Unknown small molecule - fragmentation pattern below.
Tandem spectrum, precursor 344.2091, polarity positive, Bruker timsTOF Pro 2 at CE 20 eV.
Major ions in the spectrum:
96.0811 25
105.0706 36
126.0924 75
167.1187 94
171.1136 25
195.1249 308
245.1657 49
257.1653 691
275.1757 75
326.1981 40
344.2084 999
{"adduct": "[M+H]+", "precursor_ion": "C18H26N5O2+", "formula": "C18H25N5O2", "groups": "amide, alcohol, tertiary amine, benzene ring, piperidine", "smiles": "Cc1cccc(CNC(=O)CN2CCCC(O)(Cn3ccnn3)C2)c1"}
